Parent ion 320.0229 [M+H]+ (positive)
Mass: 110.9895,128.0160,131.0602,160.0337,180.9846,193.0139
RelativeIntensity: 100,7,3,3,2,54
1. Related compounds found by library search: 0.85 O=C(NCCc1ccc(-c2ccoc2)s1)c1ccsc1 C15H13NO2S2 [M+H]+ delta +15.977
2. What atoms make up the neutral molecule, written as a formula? C15H13NOS3
3. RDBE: 10
4. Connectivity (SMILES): s1cccc1C(=O)NCCc1ccc(-c2cccs2)s1
5. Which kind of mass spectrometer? Orbitrap ID-X
6. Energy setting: NCE 30%
